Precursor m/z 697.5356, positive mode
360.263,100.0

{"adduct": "[2M+Na]+", "neutral_mass": "337.2729", "formula": "C19H35N3O2", "instrument": "Bruker timsTOF Pro 2", "collision_energy": "20 eV"}
